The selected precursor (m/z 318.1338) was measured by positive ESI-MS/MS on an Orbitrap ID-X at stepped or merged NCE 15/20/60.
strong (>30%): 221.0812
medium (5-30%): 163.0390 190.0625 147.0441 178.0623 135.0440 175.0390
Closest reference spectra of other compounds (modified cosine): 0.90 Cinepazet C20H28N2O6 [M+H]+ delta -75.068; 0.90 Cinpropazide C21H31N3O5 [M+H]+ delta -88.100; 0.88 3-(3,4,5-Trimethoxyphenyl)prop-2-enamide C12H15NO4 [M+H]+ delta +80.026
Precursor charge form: [M+H]+
Suggest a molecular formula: C17H19NO5
Into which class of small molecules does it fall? Phenylpropanoids and polyketides > Cinnamic acids and derivatives
Biosynthesis-based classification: Alkaloids > Lysine alkaloids
Functional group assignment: amide; imide; methoxy; benzene ring
Putative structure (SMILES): COc1cc(C=CC(=O)N2CCC=CC2=O)cc(OC)c1OC
Identified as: Piperlongumine
Name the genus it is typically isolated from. Piper
